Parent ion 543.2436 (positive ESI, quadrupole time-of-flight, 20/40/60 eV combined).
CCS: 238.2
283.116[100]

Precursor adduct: [2M+Na]+. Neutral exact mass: 260.1273. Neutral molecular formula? C13H16N4O2. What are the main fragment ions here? 283.116 C13H16N4NaO2+.
